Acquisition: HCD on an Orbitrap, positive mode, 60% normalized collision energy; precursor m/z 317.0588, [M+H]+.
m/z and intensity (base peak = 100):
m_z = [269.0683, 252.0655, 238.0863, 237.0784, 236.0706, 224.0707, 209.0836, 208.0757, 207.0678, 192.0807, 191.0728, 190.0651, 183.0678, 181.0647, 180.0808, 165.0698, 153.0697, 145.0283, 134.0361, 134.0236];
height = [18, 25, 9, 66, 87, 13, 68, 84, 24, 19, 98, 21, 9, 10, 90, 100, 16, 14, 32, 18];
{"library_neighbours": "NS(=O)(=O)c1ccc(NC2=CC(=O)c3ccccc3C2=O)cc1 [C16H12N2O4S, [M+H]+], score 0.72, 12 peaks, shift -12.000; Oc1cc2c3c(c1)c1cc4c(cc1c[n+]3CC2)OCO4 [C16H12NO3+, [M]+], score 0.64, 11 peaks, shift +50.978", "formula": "C15H12N2O4S", "smiles": "c1(S(N)(=O)=O)ccc(Nc2cc(=O)oc3ccccc23)cc1"}
